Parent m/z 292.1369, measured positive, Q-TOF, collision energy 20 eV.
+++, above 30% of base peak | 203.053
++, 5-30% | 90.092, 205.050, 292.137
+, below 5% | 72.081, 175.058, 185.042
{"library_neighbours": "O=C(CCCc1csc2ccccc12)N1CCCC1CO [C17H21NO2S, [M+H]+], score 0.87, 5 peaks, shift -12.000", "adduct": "[M+H]+", "formula": "C16H21NO2S", "smiles": "c1ccc2c(CCCC(=O)NC(C)(C)CO)csc2c1", "name": "4-(1-benzothiophen-3-yl)-N-(1-hydroxy-2-methylpropan-2-yl)butanamide"}
